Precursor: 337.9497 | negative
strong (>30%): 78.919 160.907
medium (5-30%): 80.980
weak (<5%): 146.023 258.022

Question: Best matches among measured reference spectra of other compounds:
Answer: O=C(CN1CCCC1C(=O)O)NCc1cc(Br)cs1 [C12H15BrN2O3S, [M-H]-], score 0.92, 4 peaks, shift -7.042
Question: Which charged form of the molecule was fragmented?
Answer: [M-H]-
Question: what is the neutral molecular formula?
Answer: C13H10BrNO3S
Question: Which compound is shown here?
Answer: 5-bromo-N-(2,3-dihydro-1,4-benzodioxin-6-yl)thiophene-2-carboxamide
Question: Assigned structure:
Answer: O=C(Nc1ccc2c(c1)OCCO2)c1ccc(Br)s1
Question: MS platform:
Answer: Bruker timsTOF Pro 2
Question: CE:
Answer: 40 eV
Question: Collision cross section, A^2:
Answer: 168.9
